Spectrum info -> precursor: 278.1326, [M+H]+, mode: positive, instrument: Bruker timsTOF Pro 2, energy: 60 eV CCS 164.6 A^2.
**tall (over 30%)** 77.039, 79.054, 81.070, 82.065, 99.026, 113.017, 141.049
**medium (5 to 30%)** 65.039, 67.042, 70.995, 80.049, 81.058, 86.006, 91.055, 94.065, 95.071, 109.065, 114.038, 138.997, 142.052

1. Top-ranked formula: C14H19N3OS
2. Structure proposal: O=C(Nc1nc(C2CC2)cs1)C1CC12CCNCC2
